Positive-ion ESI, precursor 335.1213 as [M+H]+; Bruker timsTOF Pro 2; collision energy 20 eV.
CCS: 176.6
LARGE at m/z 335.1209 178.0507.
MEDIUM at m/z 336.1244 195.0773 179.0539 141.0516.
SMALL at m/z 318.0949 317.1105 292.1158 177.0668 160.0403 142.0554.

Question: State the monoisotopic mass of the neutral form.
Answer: 334.1129
Question: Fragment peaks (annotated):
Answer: 292.1158 C16H16F2NO2+, 195.0773 C9H11N2O3+, 178.0507 C9H8NO3+, 141.0516 C8H7F2+
Question: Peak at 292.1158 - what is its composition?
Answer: C16H16F2NO2+
Question: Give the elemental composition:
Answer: C17H16F2N2O3
Question: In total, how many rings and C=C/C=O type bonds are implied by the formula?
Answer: 10
Question: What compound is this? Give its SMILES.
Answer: Cc1cc(F)c(CNC(=O)c2coc3c2C(=O)NCCC3)c(F)c1
